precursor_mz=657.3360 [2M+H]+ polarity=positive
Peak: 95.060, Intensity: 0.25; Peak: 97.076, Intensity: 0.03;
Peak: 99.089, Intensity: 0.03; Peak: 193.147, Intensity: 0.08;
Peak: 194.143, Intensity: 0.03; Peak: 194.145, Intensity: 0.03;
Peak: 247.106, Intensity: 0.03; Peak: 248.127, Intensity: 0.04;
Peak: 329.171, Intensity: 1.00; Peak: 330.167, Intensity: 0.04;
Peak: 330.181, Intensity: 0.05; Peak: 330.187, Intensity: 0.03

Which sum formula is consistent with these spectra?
C16H20N6O2
Suggested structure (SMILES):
Cn1ccnc1CN1CCN(Cc2nc(-c3ccco3)no2)CC1
MS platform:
Bruker timsTOF Pro 2
CE:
40 eV
